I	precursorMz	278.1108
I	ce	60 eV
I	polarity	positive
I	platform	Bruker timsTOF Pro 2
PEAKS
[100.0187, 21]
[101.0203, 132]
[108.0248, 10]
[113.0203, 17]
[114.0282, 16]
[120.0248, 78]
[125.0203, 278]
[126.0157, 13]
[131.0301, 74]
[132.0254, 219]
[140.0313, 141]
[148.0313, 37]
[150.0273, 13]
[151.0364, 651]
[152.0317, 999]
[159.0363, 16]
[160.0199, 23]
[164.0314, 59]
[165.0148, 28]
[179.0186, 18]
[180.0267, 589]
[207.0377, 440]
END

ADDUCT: [M+H]+
NEUTRAL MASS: 277.1027
PRECURSOR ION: C14H14F2N3O+
FRAGMENTS: 207.0377 C10H5F2N2O+, 164.0314 C9H4F2N+
NEUTRAL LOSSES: C4H9N (pyrrolidine) to 207.0377
FORMULA: C14H13F2N3O
RDBE: 9
GROUPS: amide, benzene ring, pyrrolidine, pyrazole, aryl fluoride
SMILES: O=C(c1c[nH]nc1-c1c(F)cccc1F)N1CCCC1
NAME: 3-(2,6-difluorophenyl)-4-(pyrrolidine-1-carbonyl)-1H-pyrazole
